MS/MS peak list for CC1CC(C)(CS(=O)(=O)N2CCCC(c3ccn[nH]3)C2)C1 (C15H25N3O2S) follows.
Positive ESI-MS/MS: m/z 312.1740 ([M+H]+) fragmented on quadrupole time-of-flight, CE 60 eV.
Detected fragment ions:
[70.067,14] C4H8N+ / [80.051,7] C5H6N+ / [81.046,100] C4H5N2+ / [83.061,31] C4H7N2+ / [95.062,13] / [107.061,13] C6H7N2+ / [119.061,16] C7H7N2+ / [121.077,16] C7H9N2+ / [122.076,9] / [123.093,56] C7H11N2+ / [131.061,17] C8H7N2+ / [133.076,6] C8H9N2+ / [135.092,27] C8H11N2+ / [146.072,21] / [150.103,34] C8H12N3+ / [152.119,28] C8H14N3+
CCS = 175.1
